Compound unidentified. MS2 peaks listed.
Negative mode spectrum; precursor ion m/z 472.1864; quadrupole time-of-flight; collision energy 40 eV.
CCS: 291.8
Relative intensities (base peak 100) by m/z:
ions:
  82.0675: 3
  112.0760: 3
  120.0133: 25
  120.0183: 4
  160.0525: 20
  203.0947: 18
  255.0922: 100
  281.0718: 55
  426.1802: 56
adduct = [M+HCOO]-
formula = C18H29N5O5S
smiles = COCCC1COCCN1C(=O)Nc1ccc(N2CCN(S(C)(=O)=O)CC2)nc1
